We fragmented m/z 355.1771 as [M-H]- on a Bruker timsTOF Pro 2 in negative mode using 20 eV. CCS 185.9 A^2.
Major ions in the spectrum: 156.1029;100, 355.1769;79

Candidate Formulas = C19H32O2S2 (0.0 ppm), C19H24N4O3 (-1.3 ppm), C18H29ClN2O3 (-6.4 ppm), C16H34Cl2N2S (+6.7 ppm), C14H30ClFN4OS (+8.7 ppm); 53 CHNOPSFCl formulas within 10 ppm
Formula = C19H24N4O3
Precursor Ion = C19H23N4O3-
Fragments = 156.1029 C8H14NO2-
Name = 3-{1-[3-(4-phenyl-4H-1,2,4-triazol-3-yl)propanoyl]piperidin-2-yl}propanoic acid
Smiles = O=C(O)CCC1CCCCN1C(=O)CCc1nncn1-c1ccccc1
